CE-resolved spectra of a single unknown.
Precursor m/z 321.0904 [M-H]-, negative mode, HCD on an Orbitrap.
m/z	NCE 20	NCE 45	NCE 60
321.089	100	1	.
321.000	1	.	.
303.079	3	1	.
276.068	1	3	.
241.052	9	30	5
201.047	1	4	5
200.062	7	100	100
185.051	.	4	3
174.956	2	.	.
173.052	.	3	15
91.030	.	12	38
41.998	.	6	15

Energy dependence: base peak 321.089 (C16H10FN6O-) at low CE -> 200.062 (C11H7FN3-) at high CE.
fragments	200.062 C11H7FN3-; 91.030 C5H3N2-; 41.998 CNO-
formula	C16H11FN6O
smiles	O=C(NNc1nc2cc(F)ccc2n2cccc12)c1cnccn1
